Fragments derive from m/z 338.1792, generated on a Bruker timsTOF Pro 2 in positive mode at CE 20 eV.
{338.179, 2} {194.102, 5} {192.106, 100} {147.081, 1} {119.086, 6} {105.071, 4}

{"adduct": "[M+H]+", "candidate_formulas": "C8H23ClF3N9 (+0.7 ppm), C18H27NO3S (+2.3 ppm), C14H26F2N3O2P (-3.4 ppm), C14H27NO8 (-5.2 ppm), C15H23N5O4 (-9.1 ppm); 29 CHNOPSFCl formulas within 10 ppm", "formula": "C18H27NO3S", "groups": "amide, sulfone, benzene ring", "name": "N-(2-methanesulfonylcyclohexyl)-N-methyl-3-(4-methylphenyl)propanamide", "smiles": "Cc1ccc(CCC(=O)N(C)C2CCCCC2S(C)(=O)=O)cc1"}
